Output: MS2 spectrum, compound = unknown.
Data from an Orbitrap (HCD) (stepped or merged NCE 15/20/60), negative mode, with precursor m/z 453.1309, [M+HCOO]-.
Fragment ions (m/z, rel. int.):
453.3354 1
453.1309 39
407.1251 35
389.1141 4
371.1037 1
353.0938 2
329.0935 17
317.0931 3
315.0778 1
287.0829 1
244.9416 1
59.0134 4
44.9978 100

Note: [M+HCOO]- assumed; M = 453.1309 - 44.9982 = 408.1327 Da.
My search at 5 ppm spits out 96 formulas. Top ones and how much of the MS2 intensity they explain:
C12H29N2O9PS -1.1 ppm, 99%
C13H29ClN2O8S -1.5 ppm, 98%
C10H23F2N6O7P -1.7 ppm, 98%
C14H18FN10O2P -2.2 ppm, 99%
C21H25ClO6 -3.1 ppm, 97%
Product-ion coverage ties C21H25ClO6 with C12H29N2O9PS; formula assigned as C21H25ClO6 (-3.1 ppm, RDBE 9).
Can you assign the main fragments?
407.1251 C21H24ClO6-, loss of formic acid from the adduct (CH2O2)
389.1141 C21H22ClO5-, loss of CH4O3
329.0935 C19H18ClO3-, loss of C3H8O5
59.0134 C2H3O2-, loss of C20H23ClO6
Chemical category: Organic oxygen compounds > Organooxygen compounds > Carbohydrates and carbohydrate conjugates
Which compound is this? Dapagliflozin, C21H25ClO6, SMILES CCOc1ccc(Cc2cc(C3OC(CO)C(O)C(O)C3O)ccc2Cl)cc1.
